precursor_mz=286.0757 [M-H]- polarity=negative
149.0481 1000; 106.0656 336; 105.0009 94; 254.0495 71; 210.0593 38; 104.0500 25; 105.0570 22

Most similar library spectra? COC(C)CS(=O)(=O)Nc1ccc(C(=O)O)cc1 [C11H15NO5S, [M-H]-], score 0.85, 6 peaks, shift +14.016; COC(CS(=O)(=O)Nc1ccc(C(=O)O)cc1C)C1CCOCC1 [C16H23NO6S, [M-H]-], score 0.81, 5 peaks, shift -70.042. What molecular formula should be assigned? C12H17NO5S. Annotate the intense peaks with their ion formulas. 254.0495 C11H12NO4S-; 210.0593 C10H12NO2S-; 149.0481 C8H7NO2-; 106.0656 C7H8N-; 105.0009 C3H5O2S-. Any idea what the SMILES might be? COC(C)CS(=O)(=O)Nc1ccc(C(=O)O)cc1C. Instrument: Bruker timsTOF Pro 2. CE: 40 eV. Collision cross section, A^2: 162.8.
